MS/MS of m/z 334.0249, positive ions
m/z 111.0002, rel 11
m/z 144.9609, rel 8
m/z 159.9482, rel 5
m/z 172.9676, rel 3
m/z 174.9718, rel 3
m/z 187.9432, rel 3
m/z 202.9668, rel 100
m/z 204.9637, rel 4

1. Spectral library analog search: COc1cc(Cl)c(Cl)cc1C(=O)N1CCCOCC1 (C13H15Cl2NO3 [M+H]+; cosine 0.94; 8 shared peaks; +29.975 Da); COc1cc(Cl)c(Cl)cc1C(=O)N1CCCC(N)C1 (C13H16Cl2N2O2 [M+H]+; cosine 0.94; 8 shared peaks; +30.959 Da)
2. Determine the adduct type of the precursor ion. [M+H]+
3. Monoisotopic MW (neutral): 333.0171
4. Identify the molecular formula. C13H13Cl2NO5
5. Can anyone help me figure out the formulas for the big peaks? 202.9668 C8H5Cl2O2+, 144.9609 C6H3Cl2+, 111.0002 C6H4Cl+
6. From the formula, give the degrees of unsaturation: 7
7. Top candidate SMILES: c1(Cl)cc(C(=O)N2CCOCC2C(=O)O)cc(Cl)c1OC
8. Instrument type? Bruker timsTOF Pro 2
9. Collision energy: 40 eV
10. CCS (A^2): 170.9
